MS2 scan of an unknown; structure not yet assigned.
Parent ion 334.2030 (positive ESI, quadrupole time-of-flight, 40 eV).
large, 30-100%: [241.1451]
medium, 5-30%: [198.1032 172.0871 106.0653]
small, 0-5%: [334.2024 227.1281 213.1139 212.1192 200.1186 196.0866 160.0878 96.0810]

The [M+H]+ assignment implies a neutral mass of 334.2030 - 1.0073 = 333.1957 Da.
Mass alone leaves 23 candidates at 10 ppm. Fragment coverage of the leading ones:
C20H23N5 +1.1 ppm, 98%
C17H24FN5O -2.3 ppm, 98%
C12H27N7O2S +3.1 ppm, 70%
C17H27N5S -9.0 ppm, 97%
C14H27F4NO3 +9.1 ppm, 91%
Tied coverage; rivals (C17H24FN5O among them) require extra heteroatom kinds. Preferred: C20H23N5, +1.1 ppm, RDBE 12.
Annotated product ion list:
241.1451 C14H17N4+, loss of C6H7N
213.1139 C12H13N4+, loss of C8H11N
198.1032 C12H12N3+, loss of C8H12N2
172.0871 C10H10N3+, loss of C10H14N2
106.0653 C7H8N+, loss of C13H16N4
Observed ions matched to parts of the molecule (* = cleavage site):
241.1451 *CN1CCCC(c2n[nH]c(-c3ccccc3)n2)C1
106.0653 *CCc1cccnc1
Final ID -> c1ccc(-c2nc(C3CCCN(CCc4cccnc4)C3)n[nH]2)cc1 | C20H23N5
